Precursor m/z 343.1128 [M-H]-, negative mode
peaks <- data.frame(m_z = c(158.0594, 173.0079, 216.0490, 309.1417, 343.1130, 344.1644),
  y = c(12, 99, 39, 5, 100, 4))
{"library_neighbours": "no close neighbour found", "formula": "C15H21FN2O4S", "precursor_ion": "C15H20FN2O4S-", "fragments": "173.0079 C7H6FO2S-", "smiles": "CC(NC(=O)NC1CCOCC1)c1ccc(S(C)(=O)=O)c(F)c1", "instrument": "Bruker timsTOF Pro 2", "collision_energy": "20 eV", "ccs": "183.6"}
